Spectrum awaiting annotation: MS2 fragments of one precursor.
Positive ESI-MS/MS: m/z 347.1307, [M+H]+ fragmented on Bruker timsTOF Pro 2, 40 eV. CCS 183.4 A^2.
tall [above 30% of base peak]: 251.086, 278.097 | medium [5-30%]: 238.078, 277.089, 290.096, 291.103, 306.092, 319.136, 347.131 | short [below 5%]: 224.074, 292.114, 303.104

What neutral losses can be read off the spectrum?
CO (carbon monoxide) to 319.136
What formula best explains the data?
C20H15FN4O
Suggested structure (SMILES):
c1(Oc2cnccn2)ccc(-c2nc3c(F)cccc3n2C2CC2)cc1
